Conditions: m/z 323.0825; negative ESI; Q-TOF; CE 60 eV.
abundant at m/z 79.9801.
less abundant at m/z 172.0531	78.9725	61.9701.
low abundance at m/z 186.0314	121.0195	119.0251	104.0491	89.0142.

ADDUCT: [M-H]-
CANDIDATE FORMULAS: C13H16N4O4S (+1.7 ppm), C12H20O8S (+5.8 ppm), C11H13FN8OS (-6.0 ppm); 72 CHNOPSFCl formulas within 10 ppm
FORMULA: C13H16N4O4S
SMILES: Cc1noc2ncc(C(=O)N3CCCC(S(N)(=O)=O)C3)cc12
